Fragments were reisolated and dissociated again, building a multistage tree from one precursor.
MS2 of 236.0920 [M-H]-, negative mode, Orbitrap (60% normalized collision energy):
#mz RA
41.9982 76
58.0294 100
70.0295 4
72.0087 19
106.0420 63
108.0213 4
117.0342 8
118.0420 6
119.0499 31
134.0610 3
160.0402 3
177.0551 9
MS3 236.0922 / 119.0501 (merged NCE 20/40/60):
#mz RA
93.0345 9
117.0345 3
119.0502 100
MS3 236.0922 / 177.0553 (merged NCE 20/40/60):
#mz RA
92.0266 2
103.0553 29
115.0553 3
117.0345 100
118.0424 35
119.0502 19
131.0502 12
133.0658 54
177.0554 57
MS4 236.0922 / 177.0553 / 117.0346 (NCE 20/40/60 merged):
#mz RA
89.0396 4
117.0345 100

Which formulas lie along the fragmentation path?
C12H14NO4-, minus C4H7NO3 gives C8H7O-
C12H14NO4-, minus C2H5NO gives C10H9O3-, minus C2H4O2 gives C8H5O-
Q: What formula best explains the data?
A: C12H15NO4
Q: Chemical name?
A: 2-acetamido-3-(4-methoxyphenyl)propanoic Acid
Q: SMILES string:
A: C(C)(=O)NC(Cc1ccc(OC)cc1)C(=O)O
